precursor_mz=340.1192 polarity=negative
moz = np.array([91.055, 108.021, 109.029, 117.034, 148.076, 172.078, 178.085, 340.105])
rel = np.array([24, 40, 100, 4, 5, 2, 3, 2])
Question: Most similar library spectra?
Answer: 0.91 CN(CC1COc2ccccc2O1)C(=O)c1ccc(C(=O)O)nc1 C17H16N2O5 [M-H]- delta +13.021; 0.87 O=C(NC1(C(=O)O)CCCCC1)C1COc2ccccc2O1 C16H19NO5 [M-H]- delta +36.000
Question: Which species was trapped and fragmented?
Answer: [M-H]-
Question: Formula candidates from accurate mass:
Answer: C19H19NO5 (+0.5 ppm), C12H25ClN3O4P (-1.9 ppm), C12H16FN7O4 (+5.0 ppm); 61 CHNOPSFCl formulas within 10 ppm
Question: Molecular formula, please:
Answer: C19H19NO5
Question: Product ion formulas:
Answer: 148.076 C9H10NO-, 117.034 C8H5O-, 109.029 C6H5O2-, 108.021 C6H4O2-, 91.055 C7H7-
Question: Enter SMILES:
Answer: C(C(=O)N(C)CC1COc2ccccc2O1)c1cccc(C(=O)O)c1
Question: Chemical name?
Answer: 3-({[(2,3-dihydro-1,4-benzodioxin-2-yl)methyl](methyl)carbamoyl}methyl)benzoic acid
Question: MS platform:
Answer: Bruker timsTOF Pro 2
Question: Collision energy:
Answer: 40 eV
Question: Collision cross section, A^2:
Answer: 202.0
